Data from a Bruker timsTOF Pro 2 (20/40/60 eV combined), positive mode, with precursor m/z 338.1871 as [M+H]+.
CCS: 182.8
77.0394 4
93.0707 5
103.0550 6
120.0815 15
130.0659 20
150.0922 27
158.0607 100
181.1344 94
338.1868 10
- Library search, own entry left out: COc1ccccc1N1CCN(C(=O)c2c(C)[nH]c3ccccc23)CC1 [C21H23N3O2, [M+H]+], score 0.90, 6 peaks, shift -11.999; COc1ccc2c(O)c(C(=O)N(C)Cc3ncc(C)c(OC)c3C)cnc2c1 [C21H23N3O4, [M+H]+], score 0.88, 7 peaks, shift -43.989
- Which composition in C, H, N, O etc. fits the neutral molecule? C20H23N3O2
- Annotate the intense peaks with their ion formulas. 181.1344 C10H17N2O+, 158.0607 C10H8NO+, 150.0922 C9H12NO+, 130.0659 C9H8N+, 120.0815 C8H10N+
- Proposed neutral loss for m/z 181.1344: C10H7NO
- Candidate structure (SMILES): COc1c(C)cnc(CN(C)C(=O)c2c(C)[nH]c3ccccc23)c1C
